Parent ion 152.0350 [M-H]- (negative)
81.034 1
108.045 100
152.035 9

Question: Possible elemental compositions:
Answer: C5H9F2NS (-0.7 ppm), C7H7NO3 (-2.1 ppm)
Question: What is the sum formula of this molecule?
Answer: C7H7NO3
Question: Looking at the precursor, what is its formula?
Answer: C7H6NO3-
Question: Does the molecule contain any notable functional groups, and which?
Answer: carboxylic acid, pyridine
Question: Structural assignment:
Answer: O=C(O)Cn1ccccc1=O
Question: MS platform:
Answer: Orbitrap ID-X
Question: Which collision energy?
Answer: NCE 15%
